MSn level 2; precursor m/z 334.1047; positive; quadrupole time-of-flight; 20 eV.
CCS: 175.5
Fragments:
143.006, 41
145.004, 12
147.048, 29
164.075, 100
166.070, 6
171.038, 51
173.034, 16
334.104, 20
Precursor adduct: [M+H]+. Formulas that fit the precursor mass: C16H11N7O2 (0.0 ppm), C15H21ClFNO2S (+2.6 ppm), C9H17F2N3O8 (-2.8 ppm); 70 CHNOPSFCl formulas within 10 ppm. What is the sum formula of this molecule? C15H21ClFNO2S. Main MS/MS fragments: 171.038 C9H9ClF+; 164.075 C6H14NO2S+; 147.048 C6H11O2S+; 143.006 C7H5ClF+. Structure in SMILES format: CCC(NCC1CCS(=O)(=O)CC1)c1cccc(Cl)c1F.
